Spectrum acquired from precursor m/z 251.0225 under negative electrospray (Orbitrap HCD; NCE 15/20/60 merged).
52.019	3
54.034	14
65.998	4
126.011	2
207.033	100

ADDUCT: [M-H]-
FORMULA: C11H9ClN2O3
FRAGMENTS: 207.033 C10H8ClN2O-, 65.998 C3NO-, 54.034 C3H4N-
SMILES: O=C(O)CC1=NN(c2cccc(Cl)c2)C(=O)C1
